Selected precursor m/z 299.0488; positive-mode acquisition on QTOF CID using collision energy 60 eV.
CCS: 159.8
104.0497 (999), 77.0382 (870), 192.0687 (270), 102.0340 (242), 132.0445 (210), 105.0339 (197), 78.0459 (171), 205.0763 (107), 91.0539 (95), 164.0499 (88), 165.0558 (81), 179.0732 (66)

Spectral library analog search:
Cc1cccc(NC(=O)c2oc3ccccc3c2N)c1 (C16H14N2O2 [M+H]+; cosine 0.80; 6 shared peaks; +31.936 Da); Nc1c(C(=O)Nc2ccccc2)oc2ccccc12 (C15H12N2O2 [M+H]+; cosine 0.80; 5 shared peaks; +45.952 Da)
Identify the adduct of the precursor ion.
[M+H-NH3]+
State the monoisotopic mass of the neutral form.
315.0678
Molecular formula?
C15H13N3O3S
Indicative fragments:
105.0339 = benzoyl, 77.0382 = phenyl
Total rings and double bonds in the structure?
11
Give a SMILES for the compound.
c1(N(C)S(=O)(=O)c2ccccc2C#N)ccccc1C(N)=O
